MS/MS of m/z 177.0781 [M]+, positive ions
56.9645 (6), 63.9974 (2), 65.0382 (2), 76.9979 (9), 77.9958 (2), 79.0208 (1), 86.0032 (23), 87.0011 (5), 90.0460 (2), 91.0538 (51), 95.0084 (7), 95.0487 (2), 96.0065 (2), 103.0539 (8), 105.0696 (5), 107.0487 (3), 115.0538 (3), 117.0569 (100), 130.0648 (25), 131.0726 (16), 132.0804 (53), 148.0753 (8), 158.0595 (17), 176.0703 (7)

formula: C10H11NO2
fragments: 132.0804 C9H10N+, 117.0569 C8H7N+, 91.0538 C7H7+
smiles: CN1CCc2ccc(C(=O)O)cc21
instrument: Orbitrap ID-X
collision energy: 60% (normalized)
